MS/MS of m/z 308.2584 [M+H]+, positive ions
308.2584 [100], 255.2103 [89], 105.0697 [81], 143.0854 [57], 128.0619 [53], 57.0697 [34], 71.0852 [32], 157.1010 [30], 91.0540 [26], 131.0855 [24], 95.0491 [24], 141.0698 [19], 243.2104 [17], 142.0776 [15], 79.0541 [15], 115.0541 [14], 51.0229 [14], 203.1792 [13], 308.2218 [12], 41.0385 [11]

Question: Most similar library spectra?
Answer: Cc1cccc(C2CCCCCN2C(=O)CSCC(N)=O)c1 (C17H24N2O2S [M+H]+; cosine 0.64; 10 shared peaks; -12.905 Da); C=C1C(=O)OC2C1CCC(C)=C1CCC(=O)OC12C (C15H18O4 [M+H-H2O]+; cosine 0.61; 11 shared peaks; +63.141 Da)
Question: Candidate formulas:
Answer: C19H33NO2 (0.0 ppm), C12H33N7S (-2.3 ppm), C14H34ClN5 (+2.8 ppm); 4 CHNOPSFCl formulas within 5 ppm
Question: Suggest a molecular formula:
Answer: C19H33NO2
Question: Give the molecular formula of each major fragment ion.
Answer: 255.2103 C19H27+, 157.1010 C12H13+, 143.0854 C11H11+, 131.0855 C10H11+, 105.0697 C8H9+, 91.0540 C7H7+, 71.0852 C5H11+, 57.0697 C4H9+
Question: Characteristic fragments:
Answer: 91.0540 = benzyl/tropylium; 57.0697 = butyl cation
Question: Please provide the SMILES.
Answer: CCCCCCCCc1ccc(CCC(N)(CO)CO)cc1
Question: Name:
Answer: Fingolimod
Question: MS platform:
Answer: Orbitrap ID-X, MSn scans merged into one pseudo-MS2
Question: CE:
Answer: stepped or merged NCE 20/30/40/60
